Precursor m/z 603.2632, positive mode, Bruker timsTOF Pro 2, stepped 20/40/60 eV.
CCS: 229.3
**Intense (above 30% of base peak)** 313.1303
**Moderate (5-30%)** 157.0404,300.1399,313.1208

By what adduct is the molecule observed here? [2M+Na]+
Elemental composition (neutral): C14H18N4O3
SMILES: COCCN(C(=O)Cn1ncn(C)c1=O)c1ccccc1
